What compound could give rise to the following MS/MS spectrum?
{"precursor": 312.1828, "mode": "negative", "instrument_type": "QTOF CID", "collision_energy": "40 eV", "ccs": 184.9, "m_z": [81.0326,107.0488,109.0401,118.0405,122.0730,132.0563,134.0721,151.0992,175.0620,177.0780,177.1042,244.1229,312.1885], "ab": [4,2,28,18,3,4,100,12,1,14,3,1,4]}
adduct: [M-H]-
formula: C17H23N5O
smiles: O=C(c1cccn1C1CCCC1)N1CCCCC1c1nc[nH]n1
name: 1-(1-cyclopentyl-1H-pyrrole-2-carbonyl)-2-(1H-1,2,4-triazol-3-yl)piperidine
